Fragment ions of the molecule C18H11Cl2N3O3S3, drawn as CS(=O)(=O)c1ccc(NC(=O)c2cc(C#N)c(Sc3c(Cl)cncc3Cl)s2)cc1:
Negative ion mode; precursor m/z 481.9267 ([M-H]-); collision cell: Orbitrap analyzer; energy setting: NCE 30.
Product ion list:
328.9009   2
284.9110   100 [C10H3Cl2N2S2-]
196.0071   3 [C8H6NO3S-]
177.9291   11 [C5H2Cl2NS-]
137.9479   12 [C5NS2-]
